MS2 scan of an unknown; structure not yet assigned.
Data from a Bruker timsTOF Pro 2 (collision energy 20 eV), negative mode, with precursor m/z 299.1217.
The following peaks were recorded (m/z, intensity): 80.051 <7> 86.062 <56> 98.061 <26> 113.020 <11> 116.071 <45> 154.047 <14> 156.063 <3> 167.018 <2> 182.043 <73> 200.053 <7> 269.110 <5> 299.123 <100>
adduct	[M-H]-
formula	C14H18F2N2O3
smiles	CC(NC(=O)N1CCOC(CO)C1)c1ccc(F)c(F)c1
